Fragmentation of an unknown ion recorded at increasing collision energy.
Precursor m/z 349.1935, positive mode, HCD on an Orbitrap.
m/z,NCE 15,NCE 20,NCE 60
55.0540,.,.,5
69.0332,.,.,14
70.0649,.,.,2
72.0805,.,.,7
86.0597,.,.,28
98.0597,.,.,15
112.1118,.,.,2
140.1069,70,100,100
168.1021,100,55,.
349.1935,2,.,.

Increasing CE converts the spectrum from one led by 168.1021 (C9H14NO2+) to one led by 140.1069 (C8H14NO+).
1. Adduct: [M+H]+
2. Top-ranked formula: C19H25FN2O3
3. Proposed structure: CC(C)C(C(=O)N1CCOC(c2cccc(F)c2)C1)N1CCCC1=O
